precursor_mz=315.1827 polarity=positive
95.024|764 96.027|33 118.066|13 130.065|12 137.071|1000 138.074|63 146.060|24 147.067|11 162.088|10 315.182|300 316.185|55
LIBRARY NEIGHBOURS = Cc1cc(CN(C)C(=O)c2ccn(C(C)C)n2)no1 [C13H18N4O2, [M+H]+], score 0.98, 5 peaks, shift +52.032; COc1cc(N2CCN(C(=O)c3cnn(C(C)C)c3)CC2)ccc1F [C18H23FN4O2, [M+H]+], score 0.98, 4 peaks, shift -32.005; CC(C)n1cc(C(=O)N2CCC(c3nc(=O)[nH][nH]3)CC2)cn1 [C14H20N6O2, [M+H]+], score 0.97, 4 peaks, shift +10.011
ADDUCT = [M+H]+
FORMULA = C17H22N4O2
FRAGMENTS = 137.071 C7H9N2O+; 95.024 C4H3N2O+
GROUPS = amide, methoxy, pyridine, pyrrolidine, pyrazole
SMILES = c1(OC)ncccc1C1CCN(C(=O)c2cnn(CCC)c2)C1
INSTRUMENT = Bruker timsTOF Pro 2
COLLISION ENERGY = 20/40/60 eV combined
CCS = 180.0
